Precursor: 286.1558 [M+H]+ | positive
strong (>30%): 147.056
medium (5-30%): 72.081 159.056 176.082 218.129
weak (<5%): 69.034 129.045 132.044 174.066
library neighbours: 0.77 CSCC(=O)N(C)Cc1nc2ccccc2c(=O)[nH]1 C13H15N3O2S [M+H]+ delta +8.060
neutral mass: 285.1477
formula: C16H19N3O2
fragments: 218.129 C12H16N3O+, 176.082 C9H10N3O+, 159.056 C9H7N2O+, 147.056 C8H7N2O+, 72.081 C4H10N+
smiles: CC(C)N(Cc1nc2ccccc2c(=O)[nH]1)C(=O)C1CC1
instrument: Bruker timsTOF Pro 2
collision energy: 40 eV
ccs: 166.8
